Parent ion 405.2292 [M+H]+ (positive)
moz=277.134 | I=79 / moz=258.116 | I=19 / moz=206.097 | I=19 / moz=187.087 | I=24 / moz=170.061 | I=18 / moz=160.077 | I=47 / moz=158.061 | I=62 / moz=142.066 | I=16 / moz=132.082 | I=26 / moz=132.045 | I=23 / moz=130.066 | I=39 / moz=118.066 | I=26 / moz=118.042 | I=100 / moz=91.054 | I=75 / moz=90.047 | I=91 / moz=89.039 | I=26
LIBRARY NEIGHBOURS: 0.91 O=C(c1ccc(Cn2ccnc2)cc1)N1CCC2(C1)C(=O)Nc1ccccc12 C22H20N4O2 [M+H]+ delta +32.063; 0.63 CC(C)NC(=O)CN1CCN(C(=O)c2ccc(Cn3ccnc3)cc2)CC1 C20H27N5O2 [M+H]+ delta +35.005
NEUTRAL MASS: 404.2212
FORMULA: C24H28N4O2
FRAGMENTS: 277.134 C18H17N2O+, 91.054 C7H7+, 90.047 C7H6+
SMILES: CN1CCN(Cc2ccc(C(=O)N3CCC4(C3)C(=O)Nc3ccccc34)cc2)CC1
INSTRUMENT: Bruker timsTOF Pro 2
COLLISION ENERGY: 60 eV
CCS: 211.8
